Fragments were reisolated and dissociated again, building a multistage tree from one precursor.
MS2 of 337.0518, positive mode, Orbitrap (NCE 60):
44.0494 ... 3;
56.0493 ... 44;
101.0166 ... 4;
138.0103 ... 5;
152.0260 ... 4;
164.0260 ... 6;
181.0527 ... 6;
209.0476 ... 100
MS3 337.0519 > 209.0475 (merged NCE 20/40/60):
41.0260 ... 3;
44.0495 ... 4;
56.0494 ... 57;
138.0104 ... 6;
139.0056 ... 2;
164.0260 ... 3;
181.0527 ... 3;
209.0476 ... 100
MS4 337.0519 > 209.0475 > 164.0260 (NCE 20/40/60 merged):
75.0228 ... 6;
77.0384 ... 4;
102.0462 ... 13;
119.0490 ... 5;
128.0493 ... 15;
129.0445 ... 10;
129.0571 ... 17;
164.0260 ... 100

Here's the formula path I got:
C14H14ClN4O2S+ -(C4H4N2OS)-> C10H10ClN2O+ -(CH3NO)-> C9H7ClN+
{"adduct": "[M+H]+", "formula": "C14H13ClN4O2S", "smiles": "O=C(CN1CCN(c2cccc(Cl)c2)C1=O)Nc1nccs1"}
